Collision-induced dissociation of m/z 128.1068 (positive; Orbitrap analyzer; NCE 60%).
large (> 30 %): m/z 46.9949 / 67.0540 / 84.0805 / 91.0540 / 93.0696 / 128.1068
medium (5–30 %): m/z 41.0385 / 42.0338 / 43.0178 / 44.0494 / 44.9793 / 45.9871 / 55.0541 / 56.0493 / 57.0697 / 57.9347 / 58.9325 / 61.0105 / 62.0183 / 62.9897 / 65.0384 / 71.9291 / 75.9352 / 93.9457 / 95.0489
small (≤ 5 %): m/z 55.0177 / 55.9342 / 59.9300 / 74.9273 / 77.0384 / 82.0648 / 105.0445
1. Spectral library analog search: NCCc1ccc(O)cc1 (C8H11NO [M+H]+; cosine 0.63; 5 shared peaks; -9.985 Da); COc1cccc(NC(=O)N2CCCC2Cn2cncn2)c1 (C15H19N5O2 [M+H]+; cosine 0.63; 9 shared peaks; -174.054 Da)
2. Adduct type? [M+H]+
3. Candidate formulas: C7H13NO (-1.5 ppm)
4. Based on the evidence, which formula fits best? C7H13NO
5. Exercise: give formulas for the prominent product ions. 95.0489 C6H7O+; 93.0696 C7H9+; 84.0805 C5H10N+; 67.0540 C5H7+; 44.0494 C2H6N+
6. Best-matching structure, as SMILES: OC1CC2CCC(C1)N2
7. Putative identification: Nortropine
8. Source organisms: Morus alba, Forsythia koreana
